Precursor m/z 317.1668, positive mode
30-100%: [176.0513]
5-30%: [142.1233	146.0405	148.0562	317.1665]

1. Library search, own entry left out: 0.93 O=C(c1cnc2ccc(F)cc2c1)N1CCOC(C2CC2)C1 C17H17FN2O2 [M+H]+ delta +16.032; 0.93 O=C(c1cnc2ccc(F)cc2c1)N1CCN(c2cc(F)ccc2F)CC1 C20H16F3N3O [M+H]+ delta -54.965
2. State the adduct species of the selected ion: [M+H]+
3. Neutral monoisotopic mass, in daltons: 316.1587
4. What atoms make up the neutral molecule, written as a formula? C18H21FN2O2
5. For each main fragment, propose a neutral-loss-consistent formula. 176.0513 C10H7FNO+; 148.0562 C9H7FN+; 146.0405 C9H5FN+; 142.1233 C8H16NO+
6. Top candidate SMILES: CC1(C)CN(C(=O)c2cnc3ccc(F)cc3c2)CC(C)(C)O1
7. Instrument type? Bruker timsTOF Pro 2
8. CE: 40 eV
9. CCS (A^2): 180.5
